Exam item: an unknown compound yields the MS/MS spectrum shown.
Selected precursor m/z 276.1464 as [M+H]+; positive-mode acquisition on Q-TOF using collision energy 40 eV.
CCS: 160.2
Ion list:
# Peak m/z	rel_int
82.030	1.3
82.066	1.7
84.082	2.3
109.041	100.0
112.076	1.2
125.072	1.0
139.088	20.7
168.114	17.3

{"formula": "C13H17N5O2", "smiles": "Cc1noc(C2CCCN(C(=O)c3cn[nH]c3C)C2)n1"}
